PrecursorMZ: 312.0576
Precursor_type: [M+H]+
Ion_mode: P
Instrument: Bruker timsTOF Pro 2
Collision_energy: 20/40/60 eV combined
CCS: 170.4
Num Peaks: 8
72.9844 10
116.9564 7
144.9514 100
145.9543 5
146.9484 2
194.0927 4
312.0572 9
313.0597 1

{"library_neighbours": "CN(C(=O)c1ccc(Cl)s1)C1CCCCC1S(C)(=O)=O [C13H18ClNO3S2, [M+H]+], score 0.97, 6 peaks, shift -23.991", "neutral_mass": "311.0495", "formula": "C13H14ClN3O2S", "fragments": "194.0927 C9H12N3O2+, 144.9514 C5H2ClOS+, 116.9564 C4H2ClS+", "smiles": "Clc1ccc(C(=O)N2CCC(c3nc(C)no3)CC2)s1"}
